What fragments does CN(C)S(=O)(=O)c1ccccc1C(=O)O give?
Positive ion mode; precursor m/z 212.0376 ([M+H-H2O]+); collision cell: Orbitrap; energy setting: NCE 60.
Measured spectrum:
[44.0129, 4]  [44.0492, 4](C2H6N+)
[51.0227, 10]  [53.0383, 9]
[65.0382, 8]  [72.0440, 5]
[77.0382, 25](C6H5+)  [79.0540, 3](C6H7+)
[91.0538, 26]  [92.0253, 4](C6H4O+)
[95.0487, 100](C6H7O+)  [104.0494, 3]
[105.0332, 19](C7H5O+)  [105.0570, 7]
